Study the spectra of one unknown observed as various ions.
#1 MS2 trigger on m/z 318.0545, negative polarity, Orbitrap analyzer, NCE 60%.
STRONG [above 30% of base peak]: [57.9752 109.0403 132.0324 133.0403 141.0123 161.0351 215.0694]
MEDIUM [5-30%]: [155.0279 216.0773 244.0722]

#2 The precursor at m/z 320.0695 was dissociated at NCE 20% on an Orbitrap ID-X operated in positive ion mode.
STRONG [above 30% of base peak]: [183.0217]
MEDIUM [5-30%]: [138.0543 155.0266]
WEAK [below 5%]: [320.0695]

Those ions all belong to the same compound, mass 319.0618 from 318.0545 as [M-H]-, 319.0622 from 320.0695 as [M+H]+.
- State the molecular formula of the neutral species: C14H13N3O4S
- Assign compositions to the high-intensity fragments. from the [M-H]- precursor, 155.0279 C6H7N2OS-; 141.0123 C5H5N2OS-; 109.0403 C5H5N2O-; 57.9752 CNS-
- Proposed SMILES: Cc1cc(=O)nc(SCC(=O)Nc2ccc3c(c2)OCO3)[nH]1
- Exam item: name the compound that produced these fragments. N-(1,3-benzodioxol-5-yl)-2-[(4-hydroxy-6-methyl-2-pyrimidinyl)sulfanyl]acetamide
